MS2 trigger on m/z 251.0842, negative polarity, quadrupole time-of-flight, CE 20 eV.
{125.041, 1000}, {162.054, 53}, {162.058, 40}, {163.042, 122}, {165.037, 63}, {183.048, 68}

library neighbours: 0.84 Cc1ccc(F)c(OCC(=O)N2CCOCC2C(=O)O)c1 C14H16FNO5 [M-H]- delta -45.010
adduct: [M-H]-
neutral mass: 252.0910
candidate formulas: C12H13FN2O3 (+1.8 ppm), C6H14FN6O2P (+5.9 ppm), C15H12N2O2 (+6.3 ppm), C7H13F5N2O2 (+7.0 ppm), C10H13ClN6 (+9.7 ppm); 21 CHNOPSFCl formulas within 10 ppm
formula: C12H13FN2O3
smiles: Cc1ccc(F)c(OCC(=O)N2CCNC2=O)c1
name: 1-[2-(2-fluoro-5-methylphenoxy)acetyl]imidazolidin-2-one
